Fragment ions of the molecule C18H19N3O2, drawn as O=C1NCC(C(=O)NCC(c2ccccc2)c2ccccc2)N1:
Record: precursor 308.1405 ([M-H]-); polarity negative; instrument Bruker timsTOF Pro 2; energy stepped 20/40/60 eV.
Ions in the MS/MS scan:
99.0197[20] <C3H3N2O2->
128.0464[25] <C4H6N3O2->
165.0680[3]
165.0718[15] <C13H9->
167.0865[100] <C13H11->
Collision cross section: 178.4
